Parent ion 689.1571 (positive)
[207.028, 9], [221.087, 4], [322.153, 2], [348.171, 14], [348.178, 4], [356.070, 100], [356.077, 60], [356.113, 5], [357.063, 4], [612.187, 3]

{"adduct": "[2M+Na]+", "formula": "C14H14F3NO5", "instrument": "Bruker timsTOF Pro 2", "collision_energy": "20/40/60 eV combined", "ccs": "224.1"}
